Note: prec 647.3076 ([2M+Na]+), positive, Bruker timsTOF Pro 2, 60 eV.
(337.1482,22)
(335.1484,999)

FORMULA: C17H20N4O2
